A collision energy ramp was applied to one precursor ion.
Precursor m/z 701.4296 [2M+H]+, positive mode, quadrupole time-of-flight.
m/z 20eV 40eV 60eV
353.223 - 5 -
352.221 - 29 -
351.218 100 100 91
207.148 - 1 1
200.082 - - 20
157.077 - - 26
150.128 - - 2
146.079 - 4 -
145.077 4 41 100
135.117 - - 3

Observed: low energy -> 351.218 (C21H27N4O+) base peak; high energy -> 145.077 (C9H9N2+) base peak.
FORMULA: C21H26N4O
SMILES: O=C(NCc1cnn(-c2ccccc2)c1)NC1CC2CC1C1CCCC21
